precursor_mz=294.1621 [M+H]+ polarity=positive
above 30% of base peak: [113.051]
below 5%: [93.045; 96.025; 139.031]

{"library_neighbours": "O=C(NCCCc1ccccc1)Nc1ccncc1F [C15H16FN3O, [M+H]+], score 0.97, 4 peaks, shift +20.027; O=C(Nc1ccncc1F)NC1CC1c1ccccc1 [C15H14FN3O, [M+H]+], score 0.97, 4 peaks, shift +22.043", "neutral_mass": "293.1540", "formula": "C15H20FN3O2", "precursor_ion": "C15H21FN3O2+", "groups": "urea, pyridine, aryl fluoride", "smiles": "O=C(NCC1CCOC2(CCC2)C1)Nc1ccncc1F", "instrument": "Bruker timsTOF Pro 2", "collision_energy": "40 eV", "ccs": "178.7"}
